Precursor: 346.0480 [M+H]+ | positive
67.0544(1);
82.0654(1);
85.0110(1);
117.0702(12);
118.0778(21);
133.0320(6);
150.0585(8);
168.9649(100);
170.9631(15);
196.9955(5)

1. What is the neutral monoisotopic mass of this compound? 345.0398
2. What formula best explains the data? C14H20BrNO2S
3. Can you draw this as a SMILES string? O=S1(=O)CCCC1CNC(C)Cc1ccc(Br)cc1
4. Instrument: Bruker timsTOF Pro 2
5. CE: 40 eV
6. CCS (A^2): 171.2
